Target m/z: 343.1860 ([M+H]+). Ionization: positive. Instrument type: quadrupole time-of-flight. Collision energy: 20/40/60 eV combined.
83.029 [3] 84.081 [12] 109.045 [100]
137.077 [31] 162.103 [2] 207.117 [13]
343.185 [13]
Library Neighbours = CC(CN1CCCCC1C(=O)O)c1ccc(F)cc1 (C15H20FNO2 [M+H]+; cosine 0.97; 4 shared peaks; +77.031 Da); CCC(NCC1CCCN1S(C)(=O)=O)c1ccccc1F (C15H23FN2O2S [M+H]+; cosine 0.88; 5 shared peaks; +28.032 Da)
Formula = C17H27FN2O2S
Fragments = 137.077 C9H10F+, 109.045 C7H6F+, 84.081 C5H10N+
Smiles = CCC(c1ccc(F)cc1)N1CCC(N(C)S(=O)(=O)CC)CC1
Name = N-{1-[1-(4-fluorophenyl)propyl]piperidin-4-yl}-N-methylethane-1-sulfonamide
